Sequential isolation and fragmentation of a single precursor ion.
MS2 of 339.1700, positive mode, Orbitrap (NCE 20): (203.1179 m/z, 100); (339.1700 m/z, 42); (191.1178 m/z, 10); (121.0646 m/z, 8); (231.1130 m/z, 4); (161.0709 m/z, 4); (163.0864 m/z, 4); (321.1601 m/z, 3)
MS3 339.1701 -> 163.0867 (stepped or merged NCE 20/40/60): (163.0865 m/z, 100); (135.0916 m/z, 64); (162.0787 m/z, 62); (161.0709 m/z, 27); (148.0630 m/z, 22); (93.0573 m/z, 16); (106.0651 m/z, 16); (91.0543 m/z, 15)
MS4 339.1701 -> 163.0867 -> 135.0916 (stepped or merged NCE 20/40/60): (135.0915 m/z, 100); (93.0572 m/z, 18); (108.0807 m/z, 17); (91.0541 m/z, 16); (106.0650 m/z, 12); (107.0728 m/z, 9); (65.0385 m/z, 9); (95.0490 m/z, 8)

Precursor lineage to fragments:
C20H23N2O3+ -(C11H12O2)-> C9H11N2O+ -(CO)-> C8H11N2+
- How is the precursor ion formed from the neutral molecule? [M+H]+
- Identify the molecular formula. C20H22N2O3
- Best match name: N-(2-methyl-5-{[(2-methylphenoxy)acetyl]amino}phenyl)cyclopropanecarboxamide
- Structure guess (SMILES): Cc1ccc(NC(=O)COc2ccccc2C)cc1NC(=O)C1CC1
